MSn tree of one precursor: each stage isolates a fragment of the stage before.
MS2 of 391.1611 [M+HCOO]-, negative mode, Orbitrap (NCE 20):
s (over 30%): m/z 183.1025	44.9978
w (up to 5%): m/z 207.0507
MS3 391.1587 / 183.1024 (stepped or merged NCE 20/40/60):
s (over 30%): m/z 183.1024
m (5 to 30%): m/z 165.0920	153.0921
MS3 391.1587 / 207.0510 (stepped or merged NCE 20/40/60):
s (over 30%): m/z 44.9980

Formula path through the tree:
C17H27O10-, minus C7H12O7 gives C10H15O3-
C17H27O10-, minus C10H16O3 gives C7H11O7-
1. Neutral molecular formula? C16H26O8
2. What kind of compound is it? Prenol lipids / Terpene glycosides
3. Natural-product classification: Terpenoids > Monoterpenoids
4. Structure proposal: CC(=CCO)CCC=C(C)C(=O)OC1OC(CO)C(O)C(O)C1O
5. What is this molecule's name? [(2S,3R,4S,5S,6R)-3,4,5-trihydroxy-6-(hydroxymethyl)oxan-2-yl] (2E,6E)-8-hydroxy-2,6-dimethylocta-2,6-dienoate
6. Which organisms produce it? Radermachera sinica, Penstemon virens
